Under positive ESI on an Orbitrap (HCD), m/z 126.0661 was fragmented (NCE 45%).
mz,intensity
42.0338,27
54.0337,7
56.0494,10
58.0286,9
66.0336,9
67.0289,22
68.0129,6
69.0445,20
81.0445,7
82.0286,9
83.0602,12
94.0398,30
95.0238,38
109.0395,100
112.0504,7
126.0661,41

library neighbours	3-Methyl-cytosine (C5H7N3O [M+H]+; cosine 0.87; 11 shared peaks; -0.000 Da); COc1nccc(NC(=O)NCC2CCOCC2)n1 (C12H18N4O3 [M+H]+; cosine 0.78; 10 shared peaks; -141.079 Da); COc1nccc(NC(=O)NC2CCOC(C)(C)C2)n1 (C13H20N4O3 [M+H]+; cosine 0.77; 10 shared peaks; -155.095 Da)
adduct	[M+H]+
formula	C5H7N3O
precursor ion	C5H8N3O+
groups	methoxy, pyrimidine
name	2-methoxypyrimidin-4-amine
smiles	COc1nccc(N)n1
